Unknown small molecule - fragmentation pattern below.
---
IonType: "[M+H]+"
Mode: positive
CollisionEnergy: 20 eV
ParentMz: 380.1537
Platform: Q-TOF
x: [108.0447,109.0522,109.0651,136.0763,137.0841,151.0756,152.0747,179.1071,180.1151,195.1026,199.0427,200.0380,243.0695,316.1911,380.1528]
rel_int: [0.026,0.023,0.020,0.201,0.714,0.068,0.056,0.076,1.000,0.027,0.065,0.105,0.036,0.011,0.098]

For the [M+H]+ case the neutral comes to 380.1537 - 1.0073 = 379.1464 Da.
Mass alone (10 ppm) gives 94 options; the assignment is C19H25NO5S, error +2.8 ppm, RDBE 8.
Explained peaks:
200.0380 C8H10NO3S+, loss of C11H16O2
180.1151 C11H16O2+, loss of C8H10NO3S
179.1071 C11H15O2+, loss of C8H11NO3S
137.0841 C8H11NO+, loss of C11H15O4S
136.0763 C8H10NO+, loss of C11H16O4S
Fragmentation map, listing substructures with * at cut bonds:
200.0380 *S(=O)(=O)Nc1ccccc1OCC
180.1151 *c1cc(OCC)c(C)cc1OCC
179.1071 *c1cc(OCC)c(C)cc1OCC
137.0841 *Nc1ccccc1OCC
It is 2,5-diethoxy-N-(2-ethoxyphenyl)-4-methylbenzene-1-sulfonamide, C19H25NO5S; SMILES string CCOc1cc(S(=O)(=O)Nc2ccccc2OCC)c(OCC)cc1C.
